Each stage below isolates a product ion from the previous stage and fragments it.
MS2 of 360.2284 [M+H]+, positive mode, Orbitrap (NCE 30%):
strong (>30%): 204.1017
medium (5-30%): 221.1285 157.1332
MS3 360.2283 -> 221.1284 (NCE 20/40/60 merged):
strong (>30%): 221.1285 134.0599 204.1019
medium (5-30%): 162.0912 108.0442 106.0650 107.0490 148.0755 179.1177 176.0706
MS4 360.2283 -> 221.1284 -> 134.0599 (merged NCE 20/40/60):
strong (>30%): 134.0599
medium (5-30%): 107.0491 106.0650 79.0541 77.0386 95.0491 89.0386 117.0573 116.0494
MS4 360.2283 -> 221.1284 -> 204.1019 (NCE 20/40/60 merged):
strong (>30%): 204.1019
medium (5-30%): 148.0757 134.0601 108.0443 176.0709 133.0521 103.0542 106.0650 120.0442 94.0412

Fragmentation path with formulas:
C20H30N3O3+ -(C8H13NO)-> C12H17N2O2+ -(C4H9NO)-> C8H8NO+
C20H30N3O3+ -(C8H13NO)-> C12H17N2O2+ -(H3N)-> C12H14NO2+
{"formula": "C20H29N3O3", "smiles": "CCOc1ccc(N2CC(NC(=O)NC3CCCCC3C)CC2=O)cc1"}
